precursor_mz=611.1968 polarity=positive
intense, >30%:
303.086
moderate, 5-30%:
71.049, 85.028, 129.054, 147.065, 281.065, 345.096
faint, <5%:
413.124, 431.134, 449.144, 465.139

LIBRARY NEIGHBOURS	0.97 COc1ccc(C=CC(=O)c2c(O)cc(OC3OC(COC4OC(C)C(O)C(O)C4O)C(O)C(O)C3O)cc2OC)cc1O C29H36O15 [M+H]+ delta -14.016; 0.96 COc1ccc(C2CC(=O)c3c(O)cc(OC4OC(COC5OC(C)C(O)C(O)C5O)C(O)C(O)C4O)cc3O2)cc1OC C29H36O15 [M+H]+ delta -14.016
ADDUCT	[M+H]+
FORMULA	C28H34O15
PRECURSOR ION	C28H35O15+
FRAGMENTS	303.086 C16H15O6+; 129.054 C6H9O3+; 85.028 C4H5O2+
CLASS	Flavonoid glycosides
NP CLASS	Shikimates and Phenylpropanoids > Flavonoids
NAME	hesperidin
SMILES	OC1C(Oc2cc(O)c3c(c2)OC(c2ccc(OC)c(O)c2)CC3=O)OC(COC2OC(C)C(O)C(O)C2O)C(O)C1O
MAIN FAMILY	Rutaceae
INSTRUMENT	Orbitrap ID-X
COLLISION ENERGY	NCE 15
